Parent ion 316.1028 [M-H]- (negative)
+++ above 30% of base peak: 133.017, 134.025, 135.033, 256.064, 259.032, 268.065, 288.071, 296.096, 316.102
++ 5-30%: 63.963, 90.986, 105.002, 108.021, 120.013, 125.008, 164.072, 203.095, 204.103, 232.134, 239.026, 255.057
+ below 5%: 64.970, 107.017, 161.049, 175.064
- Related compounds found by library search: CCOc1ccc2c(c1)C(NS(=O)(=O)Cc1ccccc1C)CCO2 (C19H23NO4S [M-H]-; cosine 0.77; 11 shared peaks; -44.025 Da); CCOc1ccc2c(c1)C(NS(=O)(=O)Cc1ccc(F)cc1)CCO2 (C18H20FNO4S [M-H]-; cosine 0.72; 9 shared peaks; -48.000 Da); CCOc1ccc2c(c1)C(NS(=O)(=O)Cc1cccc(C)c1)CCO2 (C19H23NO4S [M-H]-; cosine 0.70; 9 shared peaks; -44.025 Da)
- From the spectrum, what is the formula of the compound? C14H20FNO4S
- Title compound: N-(6-ethoxy-3,4-dihydro-2H-1-benzopyran-4-yl)-3-fluoropropane-1-sulfonamide
- Elucidated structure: CCOc1ccc2c(c1)C(NS(=O)(=O)CCCF)CCO2
- Instrument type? Bruker timsTOF Pro 2
- Collision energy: stepped 20/40/60 eV
- CCS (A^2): 171.9
